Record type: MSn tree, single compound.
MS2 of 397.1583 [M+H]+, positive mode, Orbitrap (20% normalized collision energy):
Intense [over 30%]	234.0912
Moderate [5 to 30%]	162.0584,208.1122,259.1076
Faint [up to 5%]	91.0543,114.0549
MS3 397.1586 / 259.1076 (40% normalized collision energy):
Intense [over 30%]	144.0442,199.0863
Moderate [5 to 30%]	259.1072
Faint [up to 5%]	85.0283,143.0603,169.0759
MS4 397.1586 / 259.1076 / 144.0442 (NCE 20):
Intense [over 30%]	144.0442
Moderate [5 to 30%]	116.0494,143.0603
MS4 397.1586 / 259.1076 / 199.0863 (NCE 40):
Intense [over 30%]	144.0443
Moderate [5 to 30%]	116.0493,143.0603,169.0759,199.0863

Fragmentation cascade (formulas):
C22H25N2O3S+, minus C8H10S gives C14H15N2O3+, minus C5H9NO2 gives C9H6NO+
C22H25N2O3S+, minus C8H10S gives C14H15N2O3+, minus C2H4O2 gives C12H11N2O+
1. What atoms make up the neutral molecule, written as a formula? C22H24N2O3S
2. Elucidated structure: COC(=O)C(CCSC)NC(=O)c1cc2ccccc2n1Cc1ccccc1
